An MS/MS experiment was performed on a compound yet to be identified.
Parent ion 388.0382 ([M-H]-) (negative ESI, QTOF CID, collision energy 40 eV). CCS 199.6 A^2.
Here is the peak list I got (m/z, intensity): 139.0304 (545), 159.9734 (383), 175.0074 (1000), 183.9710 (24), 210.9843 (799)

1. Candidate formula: C17H13Cl2N5O2
2. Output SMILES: CNC(=O)c1cccc(NC(=O)c2ccn(-c3ccc(Cl)cc3Cl)n2)n1
